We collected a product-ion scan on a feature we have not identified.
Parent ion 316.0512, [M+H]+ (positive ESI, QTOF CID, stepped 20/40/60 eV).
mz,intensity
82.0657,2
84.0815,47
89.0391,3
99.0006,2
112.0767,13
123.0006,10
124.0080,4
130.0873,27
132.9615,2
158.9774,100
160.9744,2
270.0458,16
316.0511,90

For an [M+H]+ ion, the uncharged species has mass 316.0512 - 1.0073 = 315.0439 Da.
Formula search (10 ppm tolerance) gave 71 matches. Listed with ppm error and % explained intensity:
C8H12F2N3O6P +2.4 ppm, 98%
C14H15Cl2NO3 +3.3 ppm, 99%
C13H15ClNO4P +3.8 ppm, 99%
C8H15FN3O5PS -4.7 ppm, 100%
Fragment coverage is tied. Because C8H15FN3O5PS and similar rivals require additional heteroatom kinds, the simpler C14H15Cl2NO3 is chosen (+3.3 ppm; RDBE 7).
Taking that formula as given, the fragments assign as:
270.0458 C13H14Cl2NO+, loss of formic acid (or H2O + CO) (CH2O2)
158.9774 C7H5Cl2+, loss of C7H11NO3
130.0873 C6H12NO2+, loss of C8H4Cl2O
112.0767 C6H10NO+, loss of C8H6Cl2O2
84.0815 C5H10N+, loss of C9H6Cl2O3
Substructures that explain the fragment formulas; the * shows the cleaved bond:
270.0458 *C1(C)CCN(C(=O)Cc2ccc(Cl)c(Cl)c2)C1
158.9774 *Cc1ccc(Cl)c(Cl)c1
130.0873 *N1CCC(C)(C(=O)O)C1
84.0815 *N1CCC(*)(C)C1
The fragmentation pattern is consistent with CC1(C(=O)O)CCN(C(=O)Cc2ccc(Cl)c(Cl)c2)C1, formula C14H15Cl2NO3.
